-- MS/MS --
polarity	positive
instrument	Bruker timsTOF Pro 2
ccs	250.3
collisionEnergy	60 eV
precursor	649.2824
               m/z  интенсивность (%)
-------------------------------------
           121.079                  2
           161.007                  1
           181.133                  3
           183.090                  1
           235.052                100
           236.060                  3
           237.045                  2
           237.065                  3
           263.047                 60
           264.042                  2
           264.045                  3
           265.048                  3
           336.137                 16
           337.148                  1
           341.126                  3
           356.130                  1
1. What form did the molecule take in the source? [2M+Na]+
2. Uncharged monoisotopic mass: 313.1460
3. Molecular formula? C14H23N3O3S
4. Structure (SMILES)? CCc1cccc(NC(=O)CNS(=O)(=O)N(CC)CC)c1
